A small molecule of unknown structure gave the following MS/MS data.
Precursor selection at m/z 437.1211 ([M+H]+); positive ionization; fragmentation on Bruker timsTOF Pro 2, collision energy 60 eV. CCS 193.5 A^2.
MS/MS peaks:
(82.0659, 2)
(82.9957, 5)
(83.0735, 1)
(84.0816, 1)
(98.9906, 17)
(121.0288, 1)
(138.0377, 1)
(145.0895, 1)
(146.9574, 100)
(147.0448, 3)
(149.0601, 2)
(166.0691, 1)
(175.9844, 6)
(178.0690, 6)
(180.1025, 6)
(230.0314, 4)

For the [M+H]+ case the neutral comes to 437.1211 - 1.0073 = 436.1138 Da.
Elemental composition C20H24N2O5S2 (+2.7 ppm, RDBE 10), picked from 278 formulas within 10 ppm.
Which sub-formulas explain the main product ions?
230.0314 C9H12NO2S2+, loss of C11H13NO3
180.1025 C10H14NO2+, loss of C10H11NO3S2
175.9844 C5H6NO2S2+, loss of C15H19NO3
147.0448 C9H7O2+, loss of C11H18N2O3S2
146.9574 C4H3O2S2+, loss of C16H22N2O3
82.9957 C4H3S+, loss of C16H22N2O5S
Structural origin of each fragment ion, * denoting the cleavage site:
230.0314 *C1CCCN(S(=O)(=O)c2cccs2)C1
180.1025 *N(C)CC1COc2ccccc2O1
147.0448 *CC1COc2ccccc2O1
146.9574 *S(=O)(=O)c1cccs1
What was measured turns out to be CN(CC1COc2ccccc2O1)C(=O)C1CCCN(S(=O)(=O)c2cccs2)C1, i.e. C20H24N2O5S2.
